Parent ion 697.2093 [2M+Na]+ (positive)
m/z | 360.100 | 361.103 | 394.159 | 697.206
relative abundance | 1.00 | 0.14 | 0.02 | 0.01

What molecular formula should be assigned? C15H19N3O4S. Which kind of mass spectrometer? Bruker timsTOF Pro 2. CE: 20 eV. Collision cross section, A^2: 255.4.
